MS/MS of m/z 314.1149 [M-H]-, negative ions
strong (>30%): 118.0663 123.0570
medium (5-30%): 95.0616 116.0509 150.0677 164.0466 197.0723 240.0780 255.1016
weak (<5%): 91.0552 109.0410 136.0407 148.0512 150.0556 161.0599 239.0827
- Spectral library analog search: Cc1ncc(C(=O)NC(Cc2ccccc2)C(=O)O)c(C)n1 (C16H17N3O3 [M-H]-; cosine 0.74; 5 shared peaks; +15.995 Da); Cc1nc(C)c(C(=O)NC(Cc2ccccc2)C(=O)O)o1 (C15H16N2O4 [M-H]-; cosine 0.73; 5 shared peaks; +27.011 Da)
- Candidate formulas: C16H17N3O4 (+0.9 ppm), C13H24ClF2NOS (-4.3 ppm), C10H19F2N3O6 (-6.4 ppm), C16H20ClF2NO (+6.4 ppm); 44 CHNOPSFCl formulas within 10 ppm
- Which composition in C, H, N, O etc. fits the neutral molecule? C16H17N3O4
- For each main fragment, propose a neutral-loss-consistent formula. 240.0780 C13H10N3O2-; 164.0466 C7H6N3O2-; 150.0677 C7H8N3O-; 123.0570 C6H7N2O-; 118.0663 C8H8N-
- SMILES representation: Cc1n[nH]c(=O)c(C(=O)NC(Cc2ccccc2)C(=O)O)c1C
- Which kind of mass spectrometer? Bruker timsTOF Pro 2
- CE: 40 eV
- Collision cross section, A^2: 173.1
